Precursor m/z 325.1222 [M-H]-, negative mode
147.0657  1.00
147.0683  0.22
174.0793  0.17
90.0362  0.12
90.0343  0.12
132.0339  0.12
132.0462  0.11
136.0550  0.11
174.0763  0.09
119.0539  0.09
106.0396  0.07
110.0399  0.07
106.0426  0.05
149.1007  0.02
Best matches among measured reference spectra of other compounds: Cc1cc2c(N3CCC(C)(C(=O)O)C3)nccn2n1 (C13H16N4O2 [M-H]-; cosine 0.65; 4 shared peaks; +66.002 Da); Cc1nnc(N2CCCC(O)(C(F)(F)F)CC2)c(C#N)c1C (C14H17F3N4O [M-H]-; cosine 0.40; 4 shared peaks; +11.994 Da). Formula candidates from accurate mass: C10H20ClF5N4 (-0.6 ppm), C16H15FN6O (+1.0 ppm), C11H21F2N4O3P (-7.5 ppm), C9H20FN6O4P (+8.3 ppm), C16H20F2N2OS (+9.3 ppm); 53 CHNOPSFCl formulas within 10 ppm. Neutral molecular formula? C16H15FN6O. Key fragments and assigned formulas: 147.0657 C7H7N4-; 136.0550 C8H7FN-; 90.0343 C6H4N-. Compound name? 1-(2-fluorophenyl)-3-({1-methyl-1H-pyrazolo[3,4-d]pyrimidin-4-yl}amino)pyrrolidin-2-one. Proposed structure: n1(C)ncc2c(NC3CCN(c4ccccc4F)C3=O)ncnc21. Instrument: Bruker timsTOF Pro 2. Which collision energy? 60 eV. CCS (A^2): 179.7.
